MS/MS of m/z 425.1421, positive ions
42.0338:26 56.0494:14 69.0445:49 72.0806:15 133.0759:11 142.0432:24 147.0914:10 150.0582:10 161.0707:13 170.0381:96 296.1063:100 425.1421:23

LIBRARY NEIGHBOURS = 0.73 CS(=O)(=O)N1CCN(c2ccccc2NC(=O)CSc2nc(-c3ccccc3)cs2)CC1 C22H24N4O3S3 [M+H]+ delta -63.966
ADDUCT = [M+H]+
FORMULA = C17H24N6O3S2
RDBE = 9
SMILES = Cn1c(C)nnc1SCC(=O)Nc1ccccc1N1CCN(S(C)(=O)=O)CC1
INSTRUMENT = Orbitrap ID-X, MSn scans merged into one pseudo-MS2
COLLISION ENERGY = NCE 20/30/40/60 merged
